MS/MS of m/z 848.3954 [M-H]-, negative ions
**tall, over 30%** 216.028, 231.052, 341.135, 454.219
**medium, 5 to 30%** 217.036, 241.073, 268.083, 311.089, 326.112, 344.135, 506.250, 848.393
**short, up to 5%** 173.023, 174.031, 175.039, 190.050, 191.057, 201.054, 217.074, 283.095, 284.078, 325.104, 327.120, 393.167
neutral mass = 849.4034
formula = C42H51N13O7
name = diABZI STING agonist-1
smiles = CCn1nc(C)cc1C(=O)Nc1nc2cc(C(N)=O)cc(OC)c2n1CC=CCn1c(NC(=O)c2cc(C)nn2CC)nc2cc(C(N)=O)cc(OCCCN3CCOCC3)c21
instrument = Orbitrap ID-X
collision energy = NCE 20/30/60 merged
